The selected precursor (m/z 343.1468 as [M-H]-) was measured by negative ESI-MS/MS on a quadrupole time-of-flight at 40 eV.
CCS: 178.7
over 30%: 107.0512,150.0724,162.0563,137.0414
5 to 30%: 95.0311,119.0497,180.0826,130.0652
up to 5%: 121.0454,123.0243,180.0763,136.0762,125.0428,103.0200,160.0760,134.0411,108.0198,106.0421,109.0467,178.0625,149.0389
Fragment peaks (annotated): 180.0826 C10H11FNO-; 162.0563 C9H8NO2-; 150.0724 C9H9FN-; 137.0414 C8H6FO-; 130.0652 C9H8N-; 121.0454 C8H6F-; 119.0497 C8H7O-; 95.0311 C6H4F-. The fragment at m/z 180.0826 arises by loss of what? C9H9NO2. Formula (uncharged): C19H21FN2O3. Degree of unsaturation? 10. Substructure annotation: phenol, urea, benzene ring, morpholine, aryl fluoride. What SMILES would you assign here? C(=O)(NCCc1cccc(O)c1)N1CCOC(c2cccc(F)c2)C1.
